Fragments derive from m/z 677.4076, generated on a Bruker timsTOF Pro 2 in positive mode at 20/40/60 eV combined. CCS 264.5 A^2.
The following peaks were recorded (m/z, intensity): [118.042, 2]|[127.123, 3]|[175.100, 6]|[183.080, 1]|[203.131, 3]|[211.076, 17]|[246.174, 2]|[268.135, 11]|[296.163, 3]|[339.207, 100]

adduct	[2M+H]+
formula	C21H26N2O2
smiles	CCN1CCCN(C(=O)c2ccc(COc3ccccc3)cc2)CC1
